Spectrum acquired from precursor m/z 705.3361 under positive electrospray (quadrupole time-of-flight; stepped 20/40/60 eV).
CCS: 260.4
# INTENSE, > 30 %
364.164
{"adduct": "[2M+Na]+", "formula": "C19H23N3O3", "precursor_ion": "C38H46N6NaO6+", "fragments": "364.164 C19H23N3NaO3+"}
